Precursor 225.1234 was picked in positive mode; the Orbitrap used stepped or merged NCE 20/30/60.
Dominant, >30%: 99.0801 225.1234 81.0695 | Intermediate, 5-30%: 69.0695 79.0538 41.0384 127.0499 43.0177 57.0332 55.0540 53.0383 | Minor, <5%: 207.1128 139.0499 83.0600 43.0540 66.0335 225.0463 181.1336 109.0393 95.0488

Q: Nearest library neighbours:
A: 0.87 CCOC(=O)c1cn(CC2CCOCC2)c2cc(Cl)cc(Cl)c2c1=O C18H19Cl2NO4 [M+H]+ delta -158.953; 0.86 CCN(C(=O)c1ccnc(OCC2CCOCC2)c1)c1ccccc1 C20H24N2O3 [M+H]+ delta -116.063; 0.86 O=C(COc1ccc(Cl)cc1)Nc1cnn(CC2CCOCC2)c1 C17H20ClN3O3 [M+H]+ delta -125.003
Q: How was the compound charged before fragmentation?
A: [M+H]+
Q: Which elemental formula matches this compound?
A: C11H16N2O3
Q: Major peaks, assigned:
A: 127.0499 C5H7N2O2+; 99.0801 C6H11O+; 81.0695 C6H9+; 79.0538 C6H7+; 69.0695 C5H9+; 57.0332 C3H5O+; 43.0177 C2H3O+; 41.0384 C3H5+
Q: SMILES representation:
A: Cc1c(C(=O)O)cnn1CC1CCOCC1
